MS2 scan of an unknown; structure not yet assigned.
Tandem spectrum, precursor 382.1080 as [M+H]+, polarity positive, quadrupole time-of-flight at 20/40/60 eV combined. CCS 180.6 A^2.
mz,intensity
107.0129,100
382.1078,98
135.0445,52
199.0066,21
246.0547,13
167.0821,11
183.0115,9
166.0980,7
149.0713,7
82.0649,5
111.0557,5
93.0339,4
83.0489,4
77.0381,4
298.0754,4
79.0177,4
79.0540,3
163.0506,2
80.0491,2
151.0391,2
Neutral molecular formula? C16H19N3O6S
Compound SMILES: Cc1noc(C2CCC(CNS(=O)(=O)c3cccc4c3OCCO4)O2)n1
